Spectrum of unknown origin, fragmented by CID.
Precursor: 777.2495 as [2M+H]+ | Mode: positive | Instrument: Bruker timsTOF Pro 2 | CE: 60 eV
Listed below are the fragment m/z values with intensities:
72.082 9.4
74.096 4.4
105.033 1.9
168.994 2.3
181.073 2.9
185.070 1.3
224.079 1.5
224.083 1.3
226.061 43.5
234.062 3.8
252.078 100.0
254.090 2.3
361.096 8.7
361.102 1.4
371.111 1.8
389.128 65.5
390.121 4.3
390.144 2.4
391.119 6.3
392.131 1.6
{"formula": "C18H20N4O4S", "smiles": "CCN(CC)S(=O)(=O)c1cccc(C(=O)Nc2ccc3[nH]c(=O)[nH]c3c2)c1"}
